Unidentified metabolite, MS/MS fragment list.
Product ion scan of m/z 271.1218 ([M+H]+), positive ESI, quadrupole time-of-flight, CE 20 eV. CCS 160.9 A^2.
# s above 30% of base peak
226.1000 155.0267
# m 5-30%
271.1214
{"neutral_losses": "CH3NO (formamide (or NH3 + CO)) to 226.1000", "formula": "C13H19ClN2O2", "smiles": "O=C(N)C(C)(CC)NCc1cc(OC)ccc1Cl"}
